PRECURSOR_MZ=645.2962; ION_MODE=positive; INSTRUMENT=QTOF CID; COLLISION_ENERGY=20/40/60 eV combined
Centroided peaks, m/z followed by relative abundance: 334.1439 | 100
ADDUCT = [2M+Na]+
NEUTRAL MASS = 311.1533
FORMULA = C16H22FNO4
